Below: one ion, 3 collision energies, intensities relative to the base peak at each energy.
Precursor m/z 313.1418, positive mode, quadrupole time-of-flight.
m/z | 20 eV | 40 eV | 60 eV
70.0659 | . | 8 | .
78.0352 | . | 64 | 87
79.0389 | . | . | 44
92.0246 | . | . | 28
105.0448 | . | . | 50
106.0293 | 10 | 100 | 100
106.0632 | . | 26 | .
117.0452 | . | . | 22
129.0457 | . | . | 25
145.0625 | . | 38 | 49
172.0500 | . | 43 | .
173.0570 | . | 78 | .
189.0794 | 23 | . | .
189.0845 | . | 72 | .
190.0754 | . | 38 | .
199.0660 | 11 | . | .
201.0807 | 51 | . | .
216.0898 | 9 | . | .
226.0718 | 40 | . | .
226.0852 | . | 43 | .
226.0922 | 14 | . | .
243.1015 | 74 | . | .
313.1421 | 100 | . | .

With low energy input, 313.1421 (C15H17N6O2+) is the prominent product ion; with high energy input, 106.0293 (C6H4NO+) is.
Precursor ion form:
[M+H]+
For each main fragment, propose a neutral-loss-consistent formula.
243.1015 C11H11N6O+; 189.0794 C9H9N4O+; 172.0500 C9H6N3O+; 106.0293 C6H4NO+; 105.0448 C6H5N2+; 92.0246 C4H2N3+; 78.0352 C5H4N+
Neutral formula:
C15H16N6O2
Translate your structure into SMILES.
c1nn(Cc2noc(CCC)n2)cc1NC(=O)c1ccncc1
